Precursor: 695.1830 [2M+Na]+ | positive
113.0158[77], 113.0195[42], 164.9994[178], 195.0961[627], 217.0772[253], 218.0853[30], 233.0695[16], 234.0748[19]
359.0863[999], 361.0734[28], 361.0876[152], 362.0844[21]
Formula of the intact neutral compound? C16H20N2O2S2
SMILES: O=S(=O)(Cc1csc(NC2CCCCC2)n1)c1ccccc1
MS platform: Bruker timsTOF Pro 2
Which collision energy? 60 eV
CCS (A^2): 258.4
